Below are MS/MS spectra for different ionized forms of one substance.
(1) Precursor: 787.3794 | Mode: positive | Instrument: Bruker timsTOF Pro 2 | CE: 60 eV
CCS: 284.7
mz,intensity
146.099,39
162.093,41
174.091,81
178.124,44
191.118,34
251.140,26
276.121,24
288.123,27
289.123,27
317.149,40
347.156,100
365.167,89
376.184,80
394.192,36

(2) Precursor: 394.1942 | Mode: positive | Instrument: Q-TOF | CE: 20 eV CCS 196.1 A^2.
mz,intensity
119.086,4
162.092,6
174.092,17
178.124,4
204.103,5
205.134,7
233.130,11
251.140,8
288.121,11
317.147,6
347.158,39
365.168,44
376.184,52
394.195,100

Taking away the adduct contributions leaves 393.1861 from 787.3794 as [2M+H]+, 393.1869 from 394.1942 as [M+H]+.
From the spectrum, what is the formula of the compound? C20H25F2N3O3. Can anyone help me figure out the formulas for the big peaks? from the [2M+H]+ precursor, 376.184 C20H24F2N3O2+; 365.167 C19H23F2N2O3+; 347.156 C19H21F2N2O2+; 191.118 C11H15N2O+; 174.091 C11H12NO+. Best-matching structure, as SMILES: CC(=O)NCC12CC(C(=O)NCc3cc(F)cc(F)c3)(C1)C1(CCNCC1)O2.
